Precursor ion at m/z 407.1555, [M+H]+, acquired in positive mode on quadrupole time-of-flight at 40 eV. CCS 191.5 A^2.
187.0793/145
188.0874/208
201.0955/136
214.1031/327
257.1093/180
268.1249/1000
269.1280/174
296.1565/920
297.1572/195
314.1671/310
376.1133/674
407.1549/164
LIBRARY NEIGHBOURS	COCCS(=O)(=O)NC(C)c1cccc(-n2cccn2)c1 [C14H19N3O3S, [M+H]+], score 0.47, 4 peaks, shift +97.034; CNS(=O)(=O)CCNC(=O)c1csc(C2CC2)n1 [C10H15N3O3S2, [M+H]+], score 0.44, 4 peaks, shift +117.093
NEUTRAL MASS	406.1475
CANDIDATE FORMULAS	C19H23FN4O3S (+1.8 ppm), C25H24FO2P (-3.9 ppm), C11H27N4O10P (+4.3 ppm), C13H30N2O8S2 (+9.5 ppm); 161 CHNOPSFCl formulas within 10 ppm
FORMULA	C19H23FN4O3S
RDBE	10
SMILES	c1cc2nc(C3CC3)cc(C(=O)N3CCC(NS(=O)(=O)NC)CC3)c2cc1F
NAME	{[1-(2-cyclopropyl-6-fluoroquinoline-4-carbonyl)piperidin-4-yl]sulfamoyl}(methyl)amine
